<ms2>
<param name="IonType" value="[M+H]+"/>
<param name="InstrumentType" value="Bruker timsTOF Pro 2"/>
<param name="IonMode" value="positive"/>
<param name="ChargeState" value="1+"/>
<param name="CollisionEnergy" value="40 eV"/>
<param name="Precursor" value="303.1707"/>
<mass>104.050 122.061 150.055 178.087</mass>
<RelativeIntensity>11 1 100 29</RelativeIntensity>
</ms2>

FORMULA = C17H22N2O3
SMILES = CCOC(=O)C(Cc1ccncc1)NC(=O)C1CC=CCC1
NAME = ethyl 2-[(cyclohex-3-en-1-yl)formamido]-3-(pyridin-4-yl)propanoate
